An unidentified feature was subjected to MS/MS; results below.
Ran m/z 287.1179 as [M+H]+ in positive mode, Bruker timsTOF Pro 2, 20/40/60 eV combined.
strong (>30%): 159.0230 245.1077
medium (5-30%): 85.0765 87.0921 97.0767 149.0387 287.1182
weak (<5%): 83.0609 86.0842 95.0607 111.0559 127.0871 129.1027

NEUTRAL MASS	286.1100
PRECURSOR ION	C11H19N4O3S+
FRAGMENTS	245.1077 C9H17N4O2S+; 159.0230 C5H7N2O2S+; 149.0387 C4H9N2O2S+; 97.0767 C5H9N2+; 85.0765 C4H9N2+
NEUTRAL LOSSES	C2H2O (ketene) to 245.1077
FORMULA	C11H18N4O3S
RDBE	5
GROUPS	amide, sulfonamide, piperazine, pyrazole
SMILES	CC(=O)N1CCN(S(=O)(=O)c2c(C)n[nH]c2C)CC1
